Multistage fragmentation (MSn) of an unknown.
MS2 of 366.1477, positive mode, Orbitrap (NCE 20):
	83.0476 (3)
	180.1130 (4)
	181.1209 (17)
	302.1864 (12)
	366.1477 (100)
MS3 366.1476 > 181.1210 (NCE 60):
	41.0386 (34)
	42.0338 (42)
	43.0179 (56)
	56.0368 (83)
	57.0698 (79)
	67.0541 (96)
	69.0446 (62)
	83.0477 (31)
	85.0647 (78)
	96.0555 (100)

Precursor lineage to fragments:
C17H24N3O4S+ -(C8H9O3S)-> C9H15N3O+
{"adduct": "[M+H]+", "formula": "C17H23N3O4S", "smiles": "O=S(=O)(CCOc1ccccc1)Nc1cnn(CC2CCCCO2)c1"}
